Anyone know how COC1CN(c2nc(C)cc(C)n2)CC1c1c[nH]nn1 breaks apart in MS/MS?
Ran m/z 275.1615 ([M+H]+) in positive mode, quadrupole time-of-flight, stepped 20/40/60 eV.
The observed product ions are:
#M/Z I(rel) Ion
80.050 12 C5H6N+
92.050 10 C6H6N+
107.061 20 C6H7N2+
136.087 35 C7H10N3+
148.088 32 C8H10N3+
174.103 37 C10H12N3+
180.114 8 C9H14N3O+
186.103 16 C11H12N3+
215.130 12
243.136 10 C12H15N6+
275.162 100 C13H19N6O+
CCS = 165.0
